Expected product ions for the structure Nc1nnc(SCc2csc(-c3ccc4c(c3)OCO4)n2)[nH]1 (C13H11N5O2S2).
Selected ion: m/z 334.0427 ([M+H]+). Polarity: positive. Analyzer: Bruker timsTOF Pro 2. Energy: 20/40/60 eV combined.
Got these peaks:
BIG PEAKS (over 30%):
218.0277 [C11H8NO2S+],334.0434 [C13H12N5O2S2+],148.0402
MID-SIZE PEAKS (5 to 30%):
70.9953,220.0260
SMALL PEAKS (up to 5%):
188.0173 [C10H6NOS+],133.0112,160.0227 [C9H6NS+]
